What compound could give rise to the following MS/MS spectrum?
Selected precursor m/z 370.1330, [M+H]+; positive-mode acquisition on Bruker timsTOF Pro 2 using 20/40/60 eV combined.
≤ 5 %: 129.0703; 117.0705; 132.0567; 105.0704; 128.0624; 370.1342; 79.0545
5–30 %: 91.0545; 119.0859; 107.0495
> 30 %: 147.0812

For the [M+H]+ case the neutral comes to 370.1330 - 1.0073 = 369.1257 Da.
Formula: C20H20ClN3O2, +3.6 ppm, RDBE 12 (one of 93 candidates at 10 ppm).
Going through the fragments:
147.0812 C10H11O+, loss of C10H10ClN3O
129.0703 C10H9+, loss of C10H12ClN3O2
119.0859 C9H11+, loss of C11H10ClN3O2
107.0495 C7H7O+, loss of C13H14ClN3O; hydroxybenzyl
91.0545 C7H7+, loss of C13H14ClN3O2; benzyl/tropylium
Top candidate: 7-chloro-2-{[methyl({[4-(prop-2-en-1-yloxy)phenyl]methyl})amino]methyl}-4H-pyrido[1,2-a]pyrimidin-4-one, C20H20ClN3O2, SMILES C=CCOc1ccc(CN(C)Cc2cc(=O)n3cc(Cl)ccc3n2)cc1
